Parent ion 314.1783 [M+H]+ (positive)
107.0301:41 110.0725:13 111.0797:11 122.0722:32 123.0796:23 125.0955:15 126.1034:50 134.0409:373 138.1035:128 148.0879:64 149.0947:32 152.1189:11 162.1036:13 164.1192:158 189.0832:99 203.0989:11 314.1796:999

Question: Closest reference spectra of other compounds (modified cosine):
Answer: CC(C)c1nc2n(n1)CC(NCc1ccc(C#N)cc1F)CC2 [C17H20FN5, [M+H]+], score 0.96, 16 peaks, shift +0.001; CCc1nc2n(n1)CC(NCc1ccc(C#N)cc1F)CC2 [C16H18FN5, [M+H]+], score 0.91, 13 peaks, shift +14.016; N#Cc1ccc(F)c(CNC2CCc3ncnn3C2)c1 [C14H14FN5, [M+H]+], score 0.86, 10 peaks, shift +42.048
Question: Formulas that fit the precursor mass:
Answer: C16H27NO3S (-0.5 ppm), C17H20FN5 (+2.4 ppm), C9H27N7OS2 (-2.6 ppm); 25 CHNOPSFCl formulas within 10 ppm
Question: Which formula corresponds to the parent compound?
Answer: C17H20FN5
Question: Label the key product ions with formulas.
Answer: 189.0832 C11H10FN2+; 164.1192 C9H14N3+; 148.0879 C8H10N3+; 138.1035 C7H12N3+; 134.0409 C8H5FN+
Question: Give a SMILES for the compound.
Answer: CC(C)c1nc2n(n1)CC(NCc1cc(C#N)ccc1F)CC2
Question: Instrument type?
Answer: Bruker timsTOF Pro 2
Question: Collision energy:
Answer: stepped 20/40/60 eV
Question: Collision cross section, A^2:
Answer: 171.2
